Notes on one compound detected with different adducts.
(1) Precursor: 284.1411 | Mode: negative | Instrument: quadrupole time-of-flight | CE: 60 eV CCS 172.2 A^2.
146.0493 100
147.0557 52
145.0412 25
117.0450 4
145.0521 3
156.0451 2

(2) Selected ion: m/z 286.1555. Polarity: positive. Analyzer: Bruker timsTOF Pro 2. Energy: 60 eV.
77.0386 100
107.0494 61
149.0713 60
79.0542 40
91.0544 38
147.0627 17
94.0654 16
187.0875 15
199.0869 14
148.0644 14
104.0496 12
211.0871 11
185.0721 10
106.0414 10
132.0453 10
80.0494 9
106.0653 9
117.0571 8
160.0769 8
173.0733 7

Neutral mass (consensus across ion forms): 285.1484 from 284.1411 as [M-H]-; 285.1482 from 286.1555 as [M+H]+
1. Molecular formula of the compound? C16H19N3O2
2. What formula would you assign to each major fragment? from the [M-H]- precursor, 147.0557 C8H7N2O-; 146.0493 C8H6N2O-; 145.0521 C9H7NO-; 145.0412 C8H5N2O-; 117.0450 C7H5N2-
3. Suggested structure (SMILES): C1(=O)CCC(Nc2nc3cccc(C)c3o2)C(C2CC2)N1
